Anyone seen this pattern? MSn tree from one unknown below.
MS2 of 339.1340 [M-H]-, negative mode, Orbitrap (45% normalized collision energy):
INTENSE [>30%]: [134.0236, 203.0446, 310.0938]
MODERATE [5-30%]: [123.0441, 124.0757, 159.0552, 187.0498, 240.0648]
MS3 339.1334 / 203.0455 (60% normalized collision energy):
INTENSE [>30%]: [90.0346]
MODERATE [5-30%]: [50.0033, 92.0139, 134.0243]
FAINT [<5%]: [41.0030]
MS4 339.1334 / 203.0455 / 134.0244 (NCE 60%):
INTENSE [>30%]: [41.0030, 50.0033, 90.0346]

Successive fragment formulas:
C19H19N2O4-, minus C9H12O gives C10H7N2O3-
FORMULA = C19H20N2O4
SMILES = CCOc1ccc(-c2n[nH]c(C)c2Oc2cccc(OC)c2)c(O)c1
